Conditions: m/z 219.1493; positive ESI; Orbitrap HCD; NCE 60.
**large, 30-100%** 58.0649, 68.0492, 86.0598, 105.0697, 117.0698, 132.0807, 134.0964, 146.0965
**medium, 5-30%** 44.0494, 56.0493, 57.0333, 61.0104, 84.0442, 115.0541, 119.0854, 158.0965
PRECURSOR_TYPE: [M+H]+
Uncharged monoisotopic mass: 218.1419
Formulas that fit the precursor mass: C13H18N2O (+0.5 ppm), C10H19FN2O2 (-4.7 ppm)
Which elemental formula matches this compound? C13H18N2O
Major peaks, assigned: 146.0965 C10H12N+, 132.0807 C9H10N+, 68.0492 C4H6N+
Anyone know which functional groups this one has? alcohol; secondary amine; tertiary amine; benzene ring; pyrrolidine
Report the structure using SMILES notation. C1Cc2ccccc2CN1C1CNCC1O
